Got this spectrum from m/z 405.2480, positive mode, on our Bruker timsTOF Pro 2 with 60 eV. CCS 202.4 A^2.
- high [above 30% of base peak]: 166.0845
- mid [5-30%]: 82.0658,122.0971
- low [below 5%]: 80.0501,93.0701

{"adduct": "[M+H]+", "formula": "C19H31F3N4O2", "smiles": "N1(CC(=O)N(C)C)C2CCC1CC(NC(=O)CN1CCC(C(F)(F)F)CC1)C2", "name": "N,N-dimethyl-2-(3-{2-[4-(trifluoromethyl)piperidin-1-yl]acetamido}-8-azabicyclo[3.2.1]octan-8-yl)acetamide"}
